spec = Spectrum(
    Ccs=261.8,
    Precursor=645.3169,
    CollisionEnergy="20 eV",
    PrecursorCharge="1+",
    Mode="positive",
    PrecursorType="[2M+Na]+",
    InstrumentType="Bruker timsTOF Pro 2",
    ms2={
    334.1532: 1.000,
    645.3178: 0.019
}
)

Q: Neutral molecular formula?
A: C18H21N3O2
Q: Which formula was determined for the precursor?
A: C36H42N6NaO4+
Q: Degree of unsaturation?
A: 10
